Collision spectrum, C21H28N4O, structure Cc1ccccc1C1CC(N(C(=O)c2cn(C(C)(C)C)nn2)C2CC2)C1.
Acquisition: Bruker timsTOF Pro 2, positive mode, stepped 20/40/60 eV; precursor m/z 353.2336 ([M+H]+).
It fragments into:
HIGH: 105.0709 [C8H9+], 130.0787 [C10H10+], 145.1022 [C11H13+], 297.1719 [C17H21N4O+] | MID: 115.0552 [C9H7+], 117.0709 [C9H9+], 129.0709 [C10H9+], 153.0778 [C6H9N4O+]
Collision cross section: 194.8
